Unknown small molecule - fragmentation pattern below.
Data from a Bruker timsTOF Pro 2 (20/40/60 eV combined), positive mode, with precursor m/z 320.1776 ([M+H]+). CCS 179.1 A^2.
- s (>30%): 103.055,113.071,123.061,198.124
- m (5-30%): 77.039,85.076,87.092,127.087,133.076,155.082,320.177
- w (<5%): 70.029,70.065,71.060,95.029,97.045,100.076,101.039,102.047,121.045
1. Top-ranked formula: C17H22FN3O2
2. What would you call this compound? N-cyclopropyl-2-{4-[1-(3-fluorophenyl)ethyl]piperazin-1-yl}-2-oxoacetamide
3. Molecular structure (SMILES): CC(c1cccc(F)c1)N1CCN(C(=O)C(=O)NC2CC2)CC1
